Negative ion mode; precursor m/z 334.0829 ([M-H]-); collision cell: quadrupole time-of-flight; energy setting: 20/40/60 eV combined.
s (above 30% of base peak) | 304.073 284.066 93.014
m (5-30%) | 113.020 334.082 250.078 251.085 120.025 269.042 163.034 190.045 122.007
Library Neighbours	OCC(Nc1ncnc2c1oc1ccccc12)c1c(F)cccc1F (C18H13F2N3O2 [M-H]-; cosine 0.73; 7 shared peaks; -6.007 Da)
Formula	C16H15F2N3OS
Fragments	304.073 C15H12F2N3S-; 284.066 C15H11FN3S-; 190.045 C9H8N3S-; 163.034 C8H7N2S-; 120.025 C7H3FN-; 113.020 C6H3F2-
Smiles	Cc1nc(NC(CO)c2ccc(F)cc2F)c2c(C)csc2n1
